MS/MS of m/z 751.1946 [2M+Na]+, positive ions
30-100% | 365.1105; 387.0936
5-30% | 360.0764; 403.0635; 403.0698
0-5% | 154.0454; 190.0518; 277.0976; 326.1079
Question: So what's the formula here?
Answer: C18H15F3N2O3
Question: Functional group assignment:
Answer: amide; carbamate; benzene ring; trifluoromethyl
Question: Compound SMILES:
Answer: C1(=O)OCCN1c1cccc(C(=O)Nc2ccccc2CC(F)(F)F)c1
Question: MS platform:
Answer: Bruker timsTOF Pro 2
Question: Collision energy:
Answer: stepped 20/40/60 eV
Question: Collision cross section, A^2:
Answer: 294.5
